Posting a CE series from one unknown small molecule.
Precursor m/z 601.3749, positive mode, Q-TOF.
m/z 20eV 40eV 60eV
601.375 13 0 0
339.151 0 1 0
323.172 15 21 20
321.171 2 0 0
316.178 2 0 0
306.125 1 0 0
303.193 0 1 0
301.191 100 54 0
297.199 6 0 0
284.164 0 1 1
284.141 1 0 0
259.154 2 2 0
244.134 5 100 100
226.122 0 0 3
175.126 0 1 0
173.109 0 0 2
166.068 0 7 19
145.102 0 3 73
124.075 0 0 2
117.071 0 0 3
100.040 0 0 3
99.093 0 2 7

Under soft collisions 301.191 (C18H25N2O2+) leads; under hard collisions 244.134 (C15H18NO2+) leads.
Q: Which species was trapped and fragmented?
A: [2M+H]+
Q: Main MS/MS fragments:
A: 301.191 C18H25N2O2+, 244.134 C15H18NO2+, 145.102 C11H13+
Q: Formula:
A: C18H24N2O2
Q: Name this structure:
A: 5,5-dimethyl-4-(2-methyl-2-phenylpyrrolidine-1-carbonyl)pyrrolidin-2-one
Q: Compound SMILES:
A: CC1(C)NC(=O)CC1C(=O)N1CCCC1(C)c1ccccc1
